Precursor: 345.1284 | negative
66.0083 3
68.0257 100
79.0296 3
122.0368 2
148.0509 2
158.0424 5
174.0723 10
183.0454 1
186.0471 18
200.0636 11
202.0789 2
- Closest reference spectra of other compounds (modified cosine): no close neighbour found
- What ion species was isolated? [M-H]-
- Formula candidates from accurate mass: C16H16F2N6O (+0.9 ppm), C16H24FO5P (+3.3 ppm), C14H28ClFO4S (-7.0 ppm); 79 CHNOPSFCl formulas within 10 ppm
- Neutral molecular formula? C16H16F2N6O
- Interpreted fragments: 186.0471 C10H5FN3-, 174.0723 C11H9FN-, 68.0257 C2H2N3-
- The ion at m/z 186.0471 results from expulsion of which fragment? C6H10FN3O
- Count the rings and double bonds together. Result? 11
- Give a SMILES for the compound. Cc1cnn(Cc2cc(F)ccc2F)c1NC(=O)CCn1cncn1
- MS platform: Bruker timsTOF Pro 2
- CE: 60 eV
- Collision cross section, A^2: 177.3
